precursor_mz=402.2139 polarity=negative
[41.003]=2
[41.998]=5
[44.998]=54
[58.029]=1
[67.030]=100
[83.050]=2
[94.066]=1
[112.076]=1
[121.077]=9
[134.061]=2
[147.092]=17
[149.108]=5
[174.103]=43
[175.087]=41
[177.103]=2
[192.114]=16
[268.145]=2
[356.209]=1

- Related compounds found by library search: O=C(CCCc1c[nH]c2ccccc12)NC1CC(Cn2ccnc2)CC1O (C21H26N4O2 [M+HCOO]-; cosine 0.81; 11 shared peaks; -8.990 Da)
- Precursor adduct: [M+HCOO]-
- If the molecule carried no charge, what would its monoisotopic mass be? 357.2165
- Composition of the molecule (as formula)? C19H27N5O2
- Assign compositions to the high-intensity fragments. 175.087 C10H11N2O-; 174.103 C10H12N3-; 67.030 C3H3N2-
- Which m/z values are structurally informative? 41.998 = cyanate
- Give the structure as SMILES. O=C(CCc1n[nH]c2c1CCCC2)NC1CC(Cn2cccn2)CC1O
- Instrument: Orbitrap ID-X
- Collision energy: NCE 60%
